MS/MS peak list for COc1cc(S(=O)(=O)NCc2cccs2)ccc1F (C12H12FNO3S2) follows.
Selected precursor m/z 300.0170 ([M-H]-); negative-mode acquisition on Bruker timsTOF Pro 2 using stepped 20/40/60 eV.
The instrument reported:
m/z:64.971 | relInt:8; m/z:82.997 | relInt:32; m/z:110.018 | relInt:20; m/z:125.041 | relInt:17; m/z:173.969 | relInt:16; m/z:189.003 | relInt:31; m/z:220.024 | relInt:6; m/z:300.017 | relInt:100
